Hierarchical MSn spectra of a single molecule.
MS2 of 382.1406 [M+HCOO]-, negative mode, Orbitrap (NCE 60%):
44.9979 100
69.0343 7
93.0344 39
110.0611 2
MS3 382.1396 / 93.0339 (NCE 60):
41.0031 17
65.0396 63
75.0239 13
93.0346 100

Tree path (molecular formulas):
C20H20N3O5-, minus C14H15N3O4 gives C6H5O-
Formula: C19H19N3O3
Smiles: Cc1noc(C)c1CC(=O)NCc1cccnc1Oc1ccccc1
Name: 2-(3,5-DIMETHYL-1,2-OXAZOL-4-YL)-N-[(2-PHENOXYPYRIDIN-3-YL)METHYL]ACETAMIDE
